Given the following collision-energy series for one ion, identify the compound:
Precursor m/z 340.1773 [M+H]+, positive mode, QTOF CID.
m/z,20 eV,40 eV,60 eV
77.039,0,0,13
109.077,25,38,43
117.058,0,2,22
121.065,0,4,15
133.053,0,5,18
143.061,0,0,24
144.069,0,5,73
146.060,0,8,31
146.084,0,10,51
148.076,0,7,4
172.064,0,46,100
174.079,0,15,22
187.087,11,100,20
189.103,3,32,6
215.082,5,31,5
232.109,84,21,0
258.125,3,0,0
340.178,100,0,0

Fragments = 232.109 C12H14N3O2+; 215.082 C12H11N2O2+; 189.103 C11H13N2O+; 187.087 C11H11N2O+; 146.084 C9H10N2+; 144.069 C9H8N2+; 143.061 C9H7N2+; 109.077 C6H9N2+
Formula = C18H21N5O2
Smiles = COc1ccc(-n2nc(C(=O)NC(C)c3cnn(C)c3)cc2C)cc1
